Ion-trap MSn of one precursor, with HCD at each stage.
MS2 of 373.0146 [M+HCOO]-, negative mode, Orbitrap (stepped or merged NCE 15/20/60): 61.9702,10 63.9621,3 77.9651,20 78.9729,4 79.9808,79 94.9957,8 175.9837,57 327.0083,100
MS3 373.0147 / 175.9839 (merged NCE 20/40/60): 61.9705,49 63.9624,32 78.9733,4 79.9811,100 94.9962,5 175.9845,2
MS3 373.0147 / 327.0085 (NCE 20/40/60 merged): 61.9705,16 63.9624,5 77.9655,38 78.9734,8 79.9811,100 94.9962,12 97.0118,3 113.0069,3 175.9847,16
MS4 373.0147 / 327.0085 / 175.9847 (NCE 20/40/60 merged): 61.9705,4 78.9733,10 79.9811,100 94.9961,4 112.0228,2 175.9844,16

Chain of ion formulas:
C11H12F3N2O5S2-, minus CH2O2 gives C10H10F3N2O3S2-, minus C5H4F3NO gives C5H6NO2S2-
Formula: C10H11F3N2O3S2. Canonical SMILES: NS(=O)(=O)c1ccc(CC(=O)NC2(C(F)(F)F)CC2)s1.
